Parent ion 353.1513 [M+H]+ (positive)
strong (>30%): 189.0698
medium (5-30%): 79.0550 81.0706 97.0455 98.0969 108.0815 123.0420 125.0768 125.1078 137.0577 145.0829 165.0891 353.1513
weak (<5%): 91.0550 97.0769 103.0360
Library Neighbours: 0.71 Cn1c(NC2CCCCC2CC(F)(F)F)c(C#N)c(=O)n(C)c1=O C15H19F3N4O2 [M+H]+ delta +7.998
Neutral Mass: 352.1432
Formula: C15H23F3N2O2S
Rdbe: 4
Smiles: N(C1CCCCC1CC(F)(F)F)S(=O)(=O)CC1(C#N)CCCC1
Instrument: Bruker timsTOF Pro 2
Collision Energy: 40 eV
Ccs: 175.4
